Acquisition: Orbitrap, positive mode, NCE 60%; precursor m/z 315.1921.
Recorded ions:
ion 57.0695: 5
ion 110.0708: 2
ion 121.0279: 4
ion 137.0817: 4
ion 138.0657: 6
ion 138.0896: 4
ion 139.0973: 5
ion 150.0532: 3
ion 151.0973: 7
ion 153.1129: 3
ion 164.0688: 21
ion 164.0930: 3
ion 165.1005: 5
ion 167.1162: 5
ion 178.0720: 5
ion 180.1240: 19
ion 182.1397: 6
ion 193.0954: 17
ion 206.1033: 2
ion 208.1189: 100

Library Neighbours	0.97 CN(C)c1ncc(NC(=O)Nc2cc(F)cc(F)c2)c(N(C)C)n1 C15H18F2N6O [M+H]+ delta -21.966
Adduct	[M+H]+
Candidate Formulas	C21H24F2 (+0.7 ppm), C11H22F4N6 (+2.0 ppm), C16H22N6O (-2.2 ppm), C18H31ClS (+4.2 ppm); 11 CHNOPSFCl formulas within 5 ppm
Formula	C16H22N6O
Precursor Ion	C16H23N6O+
Smiles	Cc1ccccc1NC(=O)Nc1cnc(N(C)C)nc1N(C)C
